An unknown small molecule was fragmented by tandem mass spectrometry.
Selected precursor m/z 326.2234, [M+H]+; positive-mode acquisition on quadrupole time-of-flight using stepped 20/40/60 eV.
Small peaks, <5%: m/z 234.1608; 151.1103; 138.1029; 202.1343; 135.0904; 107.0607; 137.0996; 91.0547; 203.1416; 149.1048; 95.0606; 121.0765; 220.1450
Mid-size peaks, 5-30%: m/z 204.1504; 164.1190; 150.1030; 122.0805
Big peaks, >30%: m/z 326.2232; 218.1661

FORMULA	C20H27N3O
NAME	{3-benzyl-1-[2-(propan-2-yl)pyrimidin-4-yl]piperidin-3-yl}methanol
SMILES	CC(C)c1nccc(N2CCCC(CO)(Cc3ccccc3)C2)n1
